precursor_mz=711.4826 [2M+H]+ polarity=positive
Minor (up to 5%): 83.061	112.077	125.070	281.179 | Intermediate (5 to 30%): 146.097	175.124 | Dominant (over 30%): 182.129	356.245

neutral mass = 355.2372
formula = C20H29N5O
smiles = CN1CCOC(CNC(c2cccnc2)C2CCC2)C1c1cncn1C
name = [cyclobutyl(pyridin-3-yl)methyl]({[(2S,3S)-4-methyl-3-(1-methyl-1H-imidazol-5-yl)morpholin-2-yl]methyl})amine
instrument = Bruker timsTOF Pro 2
collision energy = stepped 20/40/60 eV
ccs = 264.1
